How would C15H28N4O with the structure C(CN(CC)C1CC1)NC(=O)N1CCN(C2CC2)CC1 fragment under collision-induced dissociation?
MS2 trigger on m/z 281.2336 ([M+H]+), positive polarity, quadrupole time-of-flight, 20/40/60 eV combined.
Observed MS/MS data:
STRONG (over 30%) at m/z 113.0712,155.1184,196.1449.
MEDIUM (5 to 30%) at m/z 84.0806,110.0967,127.1234,281.2342.
WEAK (up to 5%) at m/z 115.0869.
